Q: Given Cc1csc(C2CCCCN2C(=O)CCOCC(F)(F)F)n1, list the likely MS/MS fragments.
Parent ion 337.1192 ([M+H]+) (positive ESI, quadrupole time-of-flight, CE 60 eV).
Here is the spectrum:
84.081 ... 100 [C5H10N+]; 100.022 ... 78 [C4H6NS+]; 113.023 ... 51; 112.022 ... 42; 137.030 ... 29; 138.038 ... 25; 166.070 ... 25; 150.038 ... 19 [C8H8NS+]; 151.046 ... 16; 83.011 ... 10 [C2H2F3+]; 114.038 ... 8 [C5H8NS+]; 164.053 ... 8 [C9H10NS+]; 73.011 ... 6; 70.066 ... 6 [C4H8N+]; 132.081 ... 5; 123.014 ... 5 [C6H5NS+]
